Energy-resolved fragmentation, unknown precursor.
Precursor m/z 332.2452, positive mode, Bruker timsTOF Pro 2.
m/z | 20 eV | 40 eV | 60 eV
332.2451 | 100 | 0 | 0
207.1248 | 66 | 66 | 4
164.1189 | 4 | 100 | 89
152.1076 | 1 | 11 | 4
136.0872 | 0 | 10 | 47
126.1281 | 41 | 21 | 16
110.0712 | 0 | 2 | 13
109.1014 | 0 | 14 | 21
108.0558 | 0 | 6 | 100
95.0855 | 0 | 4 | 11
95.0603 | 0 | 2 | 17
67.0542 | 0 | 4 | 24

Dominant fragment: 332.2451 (C18H30N5O+) at low energy, 108.0558 (C5H6N3+) at high energy.
Ion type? [M+H]+. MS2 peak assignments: 207.1248 C10H15N4O+, 164.1189 C9H14N3+, 152.1076 C9H14NO+, 136.0872 C7H10N3+, 126.1281 C8H16N+, 110.0712 C5H8N3+, 109.1014 C8H13+, 108.0558 C5H6N3+. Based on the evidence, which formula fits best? C18H29N5O. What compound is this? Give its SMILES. Cn1cc(N2CCCC(NC(=O)N3CC4CCCCC4C3)C2)cn1. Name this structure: N-[1-(1-methyl-1H-pyrazol-4-yl)piperidin-3-yl]-octahydro-1H-isoindole-2-carboxamide.
